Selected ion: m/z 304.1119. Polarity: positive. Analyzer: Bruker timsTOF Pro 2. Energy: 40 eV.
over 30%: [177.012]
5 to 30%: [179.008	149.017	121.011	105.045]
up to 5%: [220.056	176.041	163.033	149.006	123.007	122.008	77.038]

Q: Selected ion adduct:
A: [M+H]+
Q: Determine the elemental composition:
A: C15H17N3O2S
Q: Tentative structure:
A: C1COCC2(CC2)CN1C(=O)c1ccc(-c2cc[nH]n2)s1
